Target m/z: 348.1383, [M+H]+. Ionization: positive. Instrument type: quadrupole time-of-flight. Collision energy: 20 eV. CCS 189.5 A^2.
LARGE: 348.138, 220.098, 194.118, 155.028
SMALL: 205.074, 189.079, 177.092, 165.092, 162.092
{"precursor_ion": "C17H22N3O3S+", "fragments": "220.098 C12H14NO3+, 194.118 C11H16NO2+, 165.092 C10H13O2+, 155.028 C6H7N2OS+", "formula": "C17H21N3O3S", "rdbe": "9", "smiles": "CCc1cnc(NC(=O)N2CCc3cc(OC)c(OC)cc3C2)s1"}
